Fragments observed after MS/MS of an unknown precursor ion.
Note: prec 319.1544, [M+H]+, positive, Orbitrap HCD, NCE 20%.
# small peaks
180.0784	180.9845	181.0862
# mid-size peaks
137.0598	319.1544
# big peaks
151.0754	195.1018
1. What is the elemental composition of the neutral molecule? C18H22O5
2. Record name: Erianin
3. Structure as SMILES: c1(OC)cc(CCc2ccc(OC)c(O)c2)cc(OC)c1OC
